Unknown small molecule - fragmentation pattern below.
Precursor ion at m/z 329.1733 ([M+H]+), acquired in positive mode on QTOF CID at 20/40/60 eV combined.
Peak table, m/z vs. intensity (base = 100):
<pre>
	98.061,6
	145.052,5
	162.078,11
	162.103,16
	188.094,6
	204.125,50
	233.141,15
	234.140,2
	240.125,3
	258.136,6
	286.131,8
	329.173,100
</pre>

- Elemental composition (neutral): C16H20N6O2
- Propose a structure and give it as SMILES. CC(C)c1cc(NC(=O)C2CC(=O)N(C)C2)n(-c2ncccn2)n1
